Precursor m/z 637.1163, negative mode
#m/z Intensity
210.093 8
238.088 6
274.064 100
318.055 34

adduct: [2M-H]-
formula: C16H14ClNO4
groups: carboxylic acid, amide, benzene ring, furan, aryl chloride
smiles: O=C(O)c1coc(C(=O)NCC2(c3ccccc3Cl)CC2)c1
instrument: Bruker timsTOF Pro 2
collision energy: 40 eV
ccs: 249.3
